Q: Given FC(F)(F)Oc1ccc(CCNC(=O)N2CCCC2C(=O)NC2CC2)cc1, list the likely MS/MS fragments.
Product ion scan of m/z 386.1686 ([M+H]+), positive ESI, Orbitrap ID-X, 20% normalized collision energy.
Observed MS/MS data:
[155.118, 100](C8H15N2O+) [70.065, 53](C4H8N+) [301.116, 15](C14H16F3N2O2+) [329.111, 3](C15H16F3N2O3+) [181.097, 3](C9H13N2O2+)
